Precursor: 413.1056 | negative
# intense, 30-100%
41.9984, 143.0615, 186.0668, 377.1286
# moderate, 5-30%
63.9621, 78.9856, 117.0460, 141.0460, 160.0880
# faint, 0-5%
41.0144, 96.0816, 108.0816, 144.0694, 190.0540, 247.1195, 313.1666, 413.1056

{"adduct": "[M+Cl]-", "formula": "C17H22N4O4S", "precursor_ion": "C17H22ClN4O4S-", "fragments": "377.1286 C17H21N4O4S-; 186.0668 C10H8N3O-; 143.0615 C9H7N2-; 117.0460 C7H5N2-; 41.9984 CNO-", "smiles": "CC(NC(=O)N1CCOC2(CCS(=O)(=O)C2)C1)c1nc2ccccc2[nH]1", "instrument": "Orbitrap ID-X, MSn scans merged into one pseudo-MS2", "collision_energy": "merged NCE 20/30/40/60"}
